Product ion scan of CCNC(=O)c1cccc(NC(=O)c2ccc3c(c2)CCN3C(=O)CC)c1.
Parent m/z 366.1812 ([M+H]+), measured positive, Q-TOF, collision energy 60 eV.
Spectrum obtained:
strong (>30%): 146.061 [C9H8NO+] 118.066 [C8H8N+]
medium (5-30%): 202.087 [C12H12NO2+] 117.058 [C8H7N+]
weak (<5%): 91.055 [C7H7+] 120.081 [C8H10N+]
CCS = 200.8
